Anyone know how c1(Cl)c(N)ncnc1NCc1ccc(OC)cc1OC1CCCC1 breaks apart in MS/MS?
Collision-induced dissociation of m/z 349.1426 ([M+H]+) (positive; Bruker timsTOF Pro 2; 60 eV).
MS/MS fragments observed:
<mz_array>77.039 79.055 81.071 94.042 109.065 137.060</mz_array>
<intensity_array>0.14 0.15 0.07 0.13 0.44 1.00</intensity_array>
<annotation>"C6H5+" "C6H7+" "C6H9+" "" "C7H9O+" "C8H9O2+"</annotation>
Collision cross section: 188.1
